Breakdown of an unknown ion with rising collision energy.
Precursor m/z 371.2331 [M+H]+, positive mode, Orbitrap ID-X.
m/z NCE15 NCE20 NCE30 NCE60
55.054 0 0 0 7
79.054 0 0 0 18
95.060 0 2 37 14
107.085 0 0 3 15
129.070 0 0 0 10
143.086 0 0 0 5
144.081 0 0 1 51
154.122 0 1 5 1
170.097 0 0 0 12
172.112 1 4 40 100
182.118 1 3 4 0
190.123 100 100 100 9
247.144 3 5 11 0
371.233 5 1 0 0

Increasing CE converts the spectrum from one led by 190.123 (C12H16NO+) to one led by 172.112 (C12H14N+).
{"fragments": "247.144 C14H19N2O2+; 190.123 C12H16NO+; 172.112 C12H14N+; 170.097 C12H12N+; 144.081 C10H10N+; 129.070 C10H9+; 107.085 C8H11+; 95.060 C5H7N2+", "formula": "C22H30N2O3", "smiles": "O=C(CCC1CCCC1)NCC(=O)N1CCCC2(C1)OCc1ccccc12"}
